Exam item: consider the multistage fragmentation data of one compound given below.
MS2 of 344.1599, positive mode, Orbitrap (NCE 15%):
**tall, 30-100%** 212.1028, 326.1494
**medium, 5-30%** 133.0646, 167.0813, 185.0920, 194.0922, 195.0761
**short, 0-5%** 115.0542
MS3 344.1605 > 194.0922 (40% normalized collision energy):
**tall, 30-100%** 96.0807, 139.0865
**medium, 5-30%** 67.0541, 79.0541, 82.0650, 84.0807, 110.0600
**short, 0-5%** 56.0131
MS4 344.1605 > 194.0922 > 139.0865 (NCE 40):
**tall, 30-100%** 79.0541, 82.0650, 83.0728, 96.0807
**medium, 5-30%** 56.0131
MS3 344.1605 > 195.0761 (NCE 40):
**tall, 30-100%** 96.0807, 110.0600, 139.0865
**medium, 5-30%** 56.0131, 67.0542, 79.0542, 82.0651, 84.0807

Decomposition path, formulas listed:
C18H22N3O4+ -(C9H10O2)-> C9H12N3O2+ -(C2HNO)-> C7H11N2O+
C18H22N3O4+ -(C9H11NO)-> C9H11N2O3+
Adduct: [M+H]+
Empirical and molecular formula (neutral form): C18H21N3O4
Canonical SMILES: O=C(CN1C(=O)NC2(CCCC2)C1=O)NC1c2ccccc2CC1O
